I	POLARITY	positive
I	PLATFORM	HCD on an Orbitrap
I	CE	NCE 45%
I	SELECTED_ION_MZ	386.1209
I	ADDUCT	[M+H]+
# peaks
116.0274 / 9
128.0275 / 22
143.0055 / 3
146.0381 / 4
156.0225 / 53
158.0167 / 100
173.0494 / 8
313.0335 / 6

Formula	C16H21ClFN5OS
Rdbe	8
Name	N-(tert-butyl)-2-({4-[(2-chloro-6-fluorobenzyl)amino]-5-methyl-4H-1,2,4-triazol-3-yl}sulfanyl)acetamide
Smiles	Cc1nnc(SCC(=O)NC(C)(C)C)n1NCc1c(F)cccc1Cl
